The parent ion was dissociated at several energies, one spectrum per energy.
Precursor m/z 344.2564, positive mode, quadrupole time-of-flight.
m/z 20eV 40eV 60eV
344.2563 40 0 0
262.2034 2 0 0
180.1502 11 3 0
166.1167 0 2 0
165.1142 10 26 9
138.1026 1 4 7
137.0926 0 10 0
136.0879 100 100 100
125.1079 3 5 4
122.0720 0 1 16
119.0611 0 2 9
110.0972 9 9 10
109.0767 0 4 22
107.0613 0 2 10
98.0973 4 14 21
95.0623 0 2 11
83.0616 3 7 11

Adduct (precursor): [M+H]+. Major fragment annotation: 180.1502 C10H18N3+, 165.1142 C8H13N4+, 136.0879 C7H10N3+, 122.0720 C6H8N3+, 110.0972 C7H12N+, 109.0767 C6H9N2+, 107.0613 C6H7N2+, 98.0973 C6H12N+. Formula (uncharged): C18H29N7. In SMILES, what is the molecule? CN(C)c1ncc(CNCC2CCCN(C)C2c2cncn2C)cn1.
